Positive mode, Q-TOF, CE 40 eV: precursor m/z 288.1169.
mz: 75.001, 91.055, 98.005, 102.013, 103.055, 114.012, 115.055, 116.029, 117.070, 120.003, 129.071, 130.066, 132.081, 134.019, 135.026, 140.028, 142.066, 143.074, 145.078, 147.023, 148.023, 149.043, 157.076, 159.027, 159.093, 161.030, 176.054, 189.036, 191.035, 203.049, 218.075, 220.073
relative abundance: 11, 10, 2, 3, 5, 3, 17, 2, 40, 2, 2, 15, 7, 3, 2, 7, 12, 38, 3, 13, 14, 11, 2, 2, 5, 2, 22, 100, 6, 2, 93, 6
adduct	[M+H]+
formula	C15H17N3OS
groups	amide; benzene ring
smiles	CC(C)C(=O)Nc1nnc(C2(c3ccccc3)CC2)s1
